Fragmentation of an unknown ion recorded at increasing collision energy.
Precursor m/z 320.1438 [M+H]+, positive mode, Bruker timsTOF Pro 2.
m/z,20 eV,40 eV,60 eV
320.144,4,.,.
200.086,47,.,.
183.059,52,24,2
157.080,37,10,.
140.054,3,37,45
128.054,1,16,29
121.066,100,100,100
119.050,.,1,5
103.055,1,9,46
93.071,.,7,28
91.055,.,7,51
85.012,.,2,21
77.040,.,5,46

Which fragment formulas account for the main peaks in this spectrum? 200.086 C8H14N3OS+; 183.059 C8H11N2OS+; 157.080 C7H13N2S+; 140.054 C7H10NS+; 128.054 C6H10NS+; 121.066 C8H9O+; 103.055 C8H7+; 93.071 C7H9+. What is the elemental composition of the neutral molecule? C16H21N3O2S. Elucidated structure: CCc1nc(CCNC(=O)NC2CCCc3occc32)cs1. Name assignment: 3-[2-(2-ethyl-1,3-thiazol-4-yl)ethyl]-1-(4,5,6,7-tetrahydro-1-benzofuran-4-yl)urea.
